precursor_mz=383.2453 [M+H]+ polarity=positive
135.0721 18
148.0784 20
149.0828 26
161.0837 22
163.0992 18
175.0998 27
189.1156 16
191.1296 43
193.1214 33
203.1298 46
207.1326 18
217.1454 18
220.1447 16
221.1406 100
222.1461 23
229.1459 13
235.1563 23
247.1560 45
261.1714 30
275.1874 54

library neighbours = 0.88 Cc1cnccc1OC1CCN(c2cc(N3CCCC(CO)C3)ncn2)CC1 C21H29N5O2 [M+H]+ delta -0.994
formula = C22H30N4O2
fragments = 175.0998 C9H11N4+, 161.0837 C8H9N4+, 149.0828 C7H9N4+
rdbe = 10
groups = alcohol, benzene ring, piperidine, pyrimidine
smiles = c1(C)ccc(OC2CCN(c3cc(N4CCCC(CO)C4)ncn3)CC2)cc1
name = (1-{6-[4-(4-methylphenoxy)piperidin-1-yl]pyrimidin-4-yl}piperidin-3-yl)methanol
instrument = Bruker timsTOF Pro 2
collision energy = 60 eV
ccs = 205.6
